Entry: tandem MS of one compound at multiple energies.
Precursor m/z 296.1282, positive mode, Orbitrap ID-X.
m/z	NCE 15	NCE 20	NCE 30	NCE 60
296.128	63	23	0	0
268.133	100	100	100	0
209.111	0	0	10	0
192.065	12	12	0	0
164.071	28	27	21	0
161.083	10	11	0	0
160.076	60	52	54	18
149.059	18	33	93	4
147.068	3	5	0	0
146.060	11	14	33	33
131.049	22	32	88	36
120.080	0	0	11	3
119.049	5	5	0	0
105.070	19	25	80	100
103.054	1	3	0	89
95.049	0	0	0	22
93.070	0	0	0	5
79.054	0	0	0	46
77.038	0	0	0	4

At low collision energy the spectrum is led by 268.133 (C17H18NO2+); at high energy, 105.070 (C8H9+) takes over.
- Determine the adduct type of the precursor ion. [M+H]+
- Assign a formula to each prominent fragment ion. 268.133 C17H18NO2+; 192.065 C10H10NO3+; 164.071 C9H10NO2+; 161.083 C10H11NO+; 160.076 C10H10NO+; 149.059 C9H9O2+; 146.060 C9H8NO+; 131.049 C9H7O+
- What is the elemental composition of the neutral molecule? C18H17NO3
- SMILES: O=C(O)c1ccc(CCNC(=O)C2Cc3ccccc32)cc1
